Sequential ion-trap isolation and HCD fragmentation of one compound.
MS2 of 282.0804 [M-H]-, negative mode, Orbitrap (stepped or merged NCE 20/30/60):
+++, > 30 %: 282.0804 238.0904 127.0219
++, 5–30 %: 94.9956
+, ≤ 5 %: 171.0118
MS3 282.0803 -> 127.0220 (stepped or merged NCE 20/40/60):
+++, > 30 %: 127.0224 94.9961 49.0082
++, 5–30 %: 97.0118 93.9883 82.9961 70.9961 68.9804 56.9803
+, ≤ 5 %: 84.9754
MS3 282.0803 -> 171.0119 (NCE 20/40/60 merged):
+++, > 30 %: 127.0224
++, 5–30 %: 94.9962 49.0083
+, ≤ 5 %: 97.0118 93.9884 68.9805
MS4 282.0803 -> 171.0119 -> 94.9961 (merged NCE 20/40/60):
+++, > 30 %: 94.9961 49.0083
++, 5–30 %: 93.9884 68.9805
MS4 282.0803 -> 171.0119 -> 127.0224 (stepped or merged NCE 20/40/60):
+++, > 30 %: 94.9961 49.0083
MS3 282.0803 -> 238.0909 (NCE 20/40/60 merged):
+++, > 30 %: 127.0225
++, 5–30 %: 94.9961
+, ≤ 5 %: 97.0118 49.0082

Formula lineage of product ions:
C13H16NO4S- -(C7H9NO3)-> C6H7OS-
C13H16NO4S- -(CO2)-> C12H16NO2S-
- Chemical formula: C13H17NO4S
- Structure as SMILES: c1csc(C(=O)N2CCCC(C(=O)O)C2)c1COC
